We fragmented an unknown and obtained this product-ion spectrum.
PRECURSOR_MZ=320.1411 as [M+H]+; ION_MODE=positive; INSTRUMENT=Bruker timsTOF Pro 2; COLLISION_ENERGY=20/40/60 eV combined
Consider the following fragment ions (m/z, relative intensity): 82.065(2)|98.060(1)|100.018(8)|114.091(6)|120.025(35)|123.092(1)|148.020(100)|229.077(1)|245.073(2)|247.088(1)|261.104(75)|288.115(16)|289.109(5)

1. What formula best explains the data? C16H18FN3O3
2. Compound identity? 1-(3-cyano-4-fluorobenzoyl)-2-(methoxymethyl)-N-methylpyrrolidine-2-carboxamide
3. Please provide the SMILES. CNC(=O)C1(COC)CCCN1C(=O)c1ccc(F)c(C#N)c1
